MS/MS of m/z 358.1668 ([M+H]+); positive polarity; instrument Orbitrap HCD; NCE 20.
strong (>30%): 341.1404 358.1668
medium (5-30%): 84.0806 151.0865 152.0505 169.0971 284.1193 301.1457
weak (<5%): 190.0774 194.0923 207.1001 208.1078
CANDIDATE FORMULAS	C21H19N5O (+1.6 ppm), C18H20FN5O2 (-1.6 ppm), C13H29ClN3O4P (+3.1 ppm), C15H29F2NO2S2 (-3.5 ppm); 28 CHNOPSFCl formulas within 5 ppm
FORMULA	C18H20FN5O2
NAME	Trelagliptin
SMILES	Cn1c(=O)cc(N2CCCC(N)C2)n(Cc2cc(F)ccc2C#N)c1=O
